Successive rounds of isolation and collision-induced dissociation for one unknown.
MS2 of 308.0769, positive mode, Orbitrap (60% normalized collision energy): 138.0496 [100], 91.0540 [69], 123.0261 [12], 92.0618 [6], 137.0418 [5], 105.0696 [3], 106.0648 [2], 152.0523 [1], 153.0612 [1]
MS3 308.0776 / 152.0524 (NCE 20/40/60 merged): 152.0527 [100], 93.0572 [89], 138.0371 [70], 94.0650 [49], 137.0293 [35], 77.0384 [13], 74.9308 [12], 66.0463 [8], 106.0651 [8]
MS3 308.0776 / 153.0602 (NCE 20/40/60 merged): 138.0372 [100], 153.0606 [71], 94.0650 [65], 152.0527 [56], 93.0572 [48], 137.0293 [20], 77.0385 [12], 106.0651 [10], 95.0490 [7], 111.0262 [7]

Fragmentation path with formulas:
C15H18NO2S2+, minus C7H8O2S gives C8H10NS+
C15H18NO2S2+, minus C7H7O2S gives C8H11NS+
adduct	[M+H]+
formula	C15H17NO2S2
smiles	Cc1ccc(S(C)=NS(=O)(=O)c2ccc(C)cc2)cc1
